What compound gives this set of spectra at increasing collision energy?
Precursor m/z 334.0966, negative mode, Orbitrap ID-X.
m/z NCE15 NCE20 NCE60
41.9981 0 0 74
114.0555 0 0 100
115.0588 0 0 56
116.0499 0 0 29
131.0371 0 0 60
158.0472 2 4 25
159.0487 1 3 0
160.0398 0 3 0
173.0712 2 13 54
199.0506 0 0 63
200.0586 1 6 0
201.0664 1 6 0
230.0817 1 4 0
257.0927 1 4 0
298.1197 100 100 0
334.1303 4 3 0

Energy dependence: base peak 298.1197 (C16H16N3O3-) at low CE -> 114.0555 (C5H8NO2-) at high CE.
ADDUCT	[M+Cl]-
FORMULA	C16H17N3O3
SMILES	c1cccc(-c2onc(C)c2NC(=O)C2CCNC(=O)C2)c1
